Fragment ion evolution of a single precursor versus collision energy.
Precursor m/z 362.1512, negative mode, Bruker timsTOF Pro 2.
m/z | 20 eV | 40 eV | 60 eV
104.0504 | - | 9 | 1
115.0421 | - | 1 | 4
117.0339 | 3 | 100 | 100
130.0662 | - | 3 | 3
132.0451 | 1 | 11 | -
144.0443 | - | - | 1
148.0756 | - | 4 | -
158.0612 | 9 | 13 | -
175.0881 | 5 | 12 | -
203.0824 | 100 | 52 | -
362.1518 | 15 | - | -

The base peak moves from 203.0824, C11H11N2O2-, at the lowest energy to 117.0339, C8H5O-, at the highest.
Question: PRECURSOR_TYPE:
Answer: [M-H]-
Question: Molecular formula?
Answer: C21H21N3O3
Question: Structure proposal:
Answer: CCNC(=O)c1cccc(CNC(=O)c2oc(-c3ccccc3)nc2C)c1
